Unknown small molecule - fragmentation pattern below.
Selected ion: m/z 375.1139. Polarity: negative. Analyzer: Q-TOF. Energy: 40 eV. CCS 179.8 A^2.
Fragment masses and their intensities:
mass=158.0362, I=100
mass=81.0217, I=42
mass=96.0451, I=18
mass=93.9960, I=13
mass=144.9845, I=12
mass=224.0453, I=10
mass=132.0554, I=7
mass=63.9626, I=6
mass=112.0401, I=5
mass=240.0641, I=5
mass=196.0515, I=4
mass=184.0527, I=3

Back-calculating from [M-H]-, 375.1139 + 1.0073 yields a neutral mass of 376.1212 Da.
Entry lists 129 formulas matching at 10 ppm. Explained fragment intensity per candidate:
C16H18FN6O2P -0.3 ppm, 97%
C17H18ClFN6O -0.8 ppm, 92%
C14H21FN4O5S -1.3 ppm, 94%
C17H20N4O4S +1.7 ppm, 100%
C15H25N2O5PS -2.7 ppm, 100%
Fragment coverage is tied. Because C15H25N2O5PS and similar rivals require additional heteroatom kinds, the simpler C17H20N4O4S is chosen (+1.7 ppm; RDBE 10).
Working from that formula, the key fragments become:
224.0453 C12H6N3O2-, loss of C5H13NO2S
158.0362 C8H4N3O-, loss of C9H15NO3S
132.0554 C7H6N3-, loss of C10H13NO4S
93.9960 CH4NO2S-, loss of C16H15N3O2
63.9626 O2S-, loss of C17H19N4O2
These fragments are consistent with N-(1-tert-butyl-1H-1,3-benzodiazol-2-yl)-5-(methylsulfamoyl)furan-2-carboxamide, C17H20N4O4S (CNS(=O)(=O)c1ccc(C(=O)Nc2nc3ccccc3n2C(C)(C)C)o1).
